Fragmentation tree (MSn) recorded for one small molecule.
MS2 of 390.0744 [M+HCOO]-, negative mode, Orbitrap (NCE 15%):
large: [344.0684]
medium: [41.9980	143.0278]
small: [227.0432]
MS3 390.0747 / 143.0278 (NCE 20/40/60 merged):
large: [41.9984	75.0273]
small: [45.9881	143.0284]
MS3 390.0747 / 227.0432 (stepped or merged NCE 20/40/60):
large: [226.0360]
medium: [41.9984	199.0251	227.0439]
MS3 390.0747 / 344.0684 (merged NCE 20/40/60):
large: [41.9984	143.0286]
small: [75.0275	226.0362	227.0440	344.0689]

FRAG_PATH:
C15H15F3N3O4S-, minus CH2O2 gives C14H13F3N3O2S-
- From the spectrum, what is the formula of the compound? C14H14F3N3O2S
- Structural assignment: CCCSc1nnc(CNC(=O)c2cccc(C(F)(F)F)c2)o1
